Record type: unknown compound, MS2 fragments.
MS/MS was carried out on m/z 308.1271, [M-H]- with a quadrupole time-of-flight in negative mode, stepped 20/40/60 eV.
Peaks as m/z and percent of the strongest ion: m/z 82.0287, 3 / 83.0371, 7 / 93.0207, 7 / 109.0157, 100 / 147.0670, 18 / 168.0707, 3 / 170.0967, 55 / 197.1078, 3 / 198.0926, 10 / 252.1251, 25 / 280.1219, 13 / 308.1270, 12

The [M-H]- assignment implies a neutral mass of 308.1271 + 1.0073 = 309.1344 Da.
Taking C15H15N7O from the 34 candidates at 10 ppm (+1.8 ppm error, RDBE 12).
Top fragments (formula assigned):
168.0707 C11H8N2-, loss of C4H6N5O
109.0157 C3HN4O-, loss of C12H13N3
93.0207 C3HN4-, loss of C12H13N3O
83.0371 C2H3N4-, loss of C13H11N3O
For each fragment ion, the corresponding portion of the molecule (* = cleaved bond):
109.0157 *C(=O)Nc1nnc[nH]1
83.0371 *Nc1nnc[nH]1
Formula C15H15N7O - structure Cc1ccc(-n2nnc(C(=O)Nc3nnc[nH]3)c2C2CC2)cc1.
